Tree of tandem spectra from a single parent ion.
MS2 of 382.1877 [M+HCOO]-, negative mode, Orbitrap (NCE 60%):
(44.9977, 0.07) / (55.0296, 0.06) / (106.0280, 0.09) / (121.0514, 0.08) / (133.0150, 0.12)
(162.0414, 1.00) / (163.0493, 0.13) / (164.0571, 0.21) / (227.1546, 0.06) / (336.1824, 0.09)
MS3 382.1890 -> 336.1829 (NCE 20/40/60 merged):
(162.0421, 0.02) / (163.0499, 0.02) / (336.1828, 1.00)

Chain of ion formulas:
C20H24N5O3- -(CH2O2)-> C19H22N5O-
Q: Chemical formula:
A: C19H23N5O
Q: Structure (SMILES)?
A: c1c(C)ccc(C2(CNc3nc4[nH]ncc4c(=O)[nH]3)CCCC2)c1C
